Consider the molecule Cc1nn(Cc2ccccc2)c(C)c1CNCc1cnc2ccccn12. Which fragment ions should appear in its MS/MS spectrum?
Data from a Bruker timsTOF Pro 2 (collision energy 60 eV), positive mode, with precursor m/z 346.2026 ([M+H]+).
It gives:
5–30 %:
78.0338 [C5H4N+], 131.0609 [C8H7N2+]
> 30 %:
91.0542 [C7H7+], 119.0606 [C7H7N2+]
Collision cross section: 171.2
